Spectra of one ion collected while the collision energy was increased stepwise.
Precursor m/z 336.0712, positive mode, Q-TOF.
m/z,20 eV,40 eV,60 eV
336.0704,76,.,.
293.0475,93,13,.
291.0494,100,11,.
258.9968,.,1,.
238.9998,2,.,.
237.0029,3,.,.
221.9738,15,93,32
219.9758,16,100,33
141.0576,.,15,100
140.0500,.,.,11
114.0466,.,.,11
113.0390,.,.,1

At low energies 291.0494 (C14H16BrN2+) dominates the spectrum; 141.0576 (C10H7N+) does so at high energies.
ADDUCT	[M+H]+
FORMULA	C15H18BrN3O
SMILES	CCC(C)(NCc1cc(Br)cc2cccnc12)C(N)=O
